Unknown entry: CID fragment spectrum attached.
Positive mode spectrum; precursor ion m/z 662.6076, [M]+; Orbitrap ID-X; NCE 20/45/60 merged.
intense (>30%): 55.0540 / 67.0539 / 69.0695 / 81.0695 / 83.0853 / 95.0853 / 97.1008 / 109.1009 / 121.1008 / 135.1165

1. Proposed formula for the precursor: C42H80NO4+
2. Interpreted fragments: 95.0853 C7H11+, 81.0695 C6H9+, 69.0695 C5H9+, 67.0539 C5H7+, 55.0540 C4H7+
3. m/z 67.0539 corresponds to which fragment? C5H7+
4. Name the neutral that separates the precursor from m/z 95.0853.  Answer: C35H69NO4
5. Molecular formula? C42H80NO4+
6. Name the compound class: Lipids and lipid-like molecules > Fatty Acyls > Fatty acid esters
7. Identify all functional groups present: ester; quaternary ammonium; long alkyl chain
8. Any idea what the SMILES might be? CCCCCCCCC=CCCCCCCCC(=O)OCC(C[N+](C)(C)C)OC(=O)CCCCCCCC=CCCCCCCCC
